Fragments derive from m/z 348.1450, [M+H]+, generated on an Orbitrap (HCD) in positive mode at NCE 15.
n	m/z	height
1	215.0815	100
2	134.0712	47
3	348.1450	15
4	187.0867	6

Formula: C19H17N5O2. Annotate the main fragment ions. 215.0815 C12H11N2O2+, 187.0867 C11H11N2O+, 134.0712 C7H8N3+. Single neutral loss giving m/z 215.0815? C7H7N3. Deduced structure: CCC(C(=O)Nc1nc2ccccc2[nH]1)n1cnc2ccccc2c1=O.
